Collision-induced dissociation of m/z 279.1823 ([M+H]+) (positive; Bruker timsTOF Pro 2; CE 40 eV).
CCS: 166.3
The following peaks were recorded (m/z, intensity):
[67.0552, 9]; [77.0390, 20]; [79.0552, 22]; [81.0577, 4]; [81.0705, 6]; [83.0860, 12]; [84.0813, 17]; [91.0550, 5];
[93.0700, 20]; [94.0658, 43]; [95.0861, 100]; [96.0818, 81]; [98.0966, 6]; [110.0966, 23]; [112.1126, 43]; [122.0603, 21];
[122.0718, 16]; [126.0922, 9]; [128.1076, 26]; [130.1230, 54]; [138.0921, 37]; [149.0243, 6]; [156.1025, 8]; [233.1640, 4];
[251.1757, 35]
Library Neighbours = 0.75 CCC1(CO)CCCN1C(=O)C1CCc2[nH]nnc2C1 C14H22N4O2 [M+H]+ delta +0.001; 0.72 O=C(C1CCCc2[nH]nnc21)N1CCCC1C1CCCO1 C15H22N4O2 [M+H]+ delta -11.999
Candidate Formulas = C11H23FN4O3 (-1.4 ppm), C14H22N4O2 (+2.7 ppm), C12H27N2O3P (-3.3 ppm), C11H26N4O2S (-9.4 ppm); 8 CHNOPSFCl formulas within 10 ppm
Formula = C14H22N4O2
Precursor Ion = C14H23N4O2+
Smiles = n1n[nH]c2c1CC(C(=O)N1CCCC(C)C1CO)CC2
